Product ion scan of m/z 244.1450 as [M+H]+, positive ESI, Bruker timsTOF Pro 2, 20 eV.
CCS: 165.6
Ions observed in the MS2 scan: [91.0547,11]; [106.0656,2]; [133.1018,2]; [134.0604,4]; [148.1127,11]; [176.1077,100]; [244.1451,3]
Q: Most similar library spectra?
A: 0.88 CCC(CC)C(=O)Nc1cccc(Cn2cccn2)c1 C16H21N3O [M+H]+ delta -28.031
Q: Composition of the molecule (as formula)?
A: C14H17N3O
Q: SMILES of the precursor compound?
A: CC(C)NC(=O)c1ccc(Cn2cccn2)cc1
